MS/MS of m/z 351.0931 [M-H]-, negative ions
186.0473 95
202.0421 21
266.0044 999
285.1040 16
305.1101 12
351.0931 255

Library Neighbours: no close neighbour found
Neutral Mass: 352.1005
Formula: C15H17FN4O3S
Groups: amide; sulfone; benzene ring; piperidine; aryl fluoride
Smiles: O=C(CS(=O)(=O)c1nnc(-c2ccccc2F)[nH]1)N1CCCCC1
Name: 2-{[5-(2-fluorophenyl)-4H-1,2,4-triazol-3-yl]sulfonyl}-1-(piperidin-1-yl)ethan-1-one
Instrument: Bruker timsTOF Pro 2
Collision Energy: 20 eV
Ccs: 179.2
